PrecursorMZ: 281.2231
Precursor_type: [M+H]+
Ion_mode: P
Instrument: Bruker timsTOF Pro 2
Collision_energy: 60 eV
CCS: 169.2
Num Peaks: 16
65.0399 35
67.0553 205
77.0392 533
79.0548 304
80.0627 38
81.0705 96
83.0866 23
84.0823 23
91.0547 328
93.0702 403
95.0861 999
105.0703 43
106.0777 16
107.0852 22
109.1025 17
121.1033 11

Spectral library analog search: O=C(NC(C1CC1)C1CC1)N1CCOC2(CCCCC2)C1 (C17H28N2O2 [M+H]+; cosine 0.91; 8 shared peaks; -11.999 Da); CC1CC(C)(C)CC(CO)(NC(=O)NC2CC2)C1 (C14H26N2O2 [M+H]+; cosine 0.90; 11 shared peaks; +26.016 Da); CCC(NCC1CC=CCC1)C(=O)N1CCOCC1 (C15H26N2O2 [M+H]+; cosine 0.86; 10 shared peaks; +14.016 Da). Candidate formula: C16H28N2O2. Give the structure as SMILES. CC(C)=CCCNC(=O)NC1CCCC12CCOCC2.
